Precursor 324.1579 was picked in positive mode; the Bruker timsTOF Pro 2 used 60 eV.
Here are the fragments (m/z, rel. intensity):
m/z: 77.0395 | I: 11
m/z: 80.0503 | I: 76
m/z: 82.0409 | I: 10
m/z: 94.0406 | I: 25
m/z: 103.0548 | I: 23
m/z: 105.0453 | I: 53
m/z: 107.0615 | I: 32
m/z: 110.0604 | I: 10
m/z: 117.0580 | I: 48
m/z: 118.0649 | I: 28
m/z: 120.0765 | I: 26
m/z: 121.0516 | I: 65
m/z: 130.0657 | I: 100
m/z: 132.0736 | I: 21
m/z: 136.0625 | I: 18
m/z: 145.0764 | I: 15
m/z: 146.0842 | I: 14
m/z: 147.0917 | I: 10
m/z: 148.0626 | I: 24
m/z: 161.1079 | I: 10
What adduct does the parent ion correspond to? [M+H]+. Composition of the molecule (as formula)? C16H17N7O. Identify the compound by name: (4S,5R)-1-methyl-5-(pyridin-4-yl)-4-[({[1,2,4]triazolo[4,3-a]pyrazin-8-yl}amino)methyl]pyrrolidin-2-one. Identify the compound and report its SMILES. CN1C(=O)CC(CNc2nccn3cnnc23)C1c1ccncc1.
